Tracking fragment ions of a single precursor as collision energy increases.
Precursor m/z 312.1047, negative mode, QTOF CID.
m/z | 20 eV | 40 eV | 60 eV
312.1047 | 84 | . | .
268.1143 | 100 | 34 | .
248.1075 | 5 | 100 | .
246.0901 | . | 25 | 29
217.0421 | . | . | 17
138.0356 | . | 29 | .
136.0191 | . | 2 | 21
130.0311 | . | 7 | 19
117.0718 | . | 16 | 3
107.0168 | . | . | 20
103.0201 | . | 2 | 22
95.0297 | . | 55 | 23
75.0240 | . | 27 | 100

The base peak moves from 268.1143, C17H15FNO-, at the lowest energy to 75.0240, C6H3-, at the highest.
ADDUCT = [M-H]-
FORMULA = C18H16FNO3
SMILES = c1(F)cc(C(=O)O)cc(C(=O)N2CCc3ccc(C)cc3C2)c1
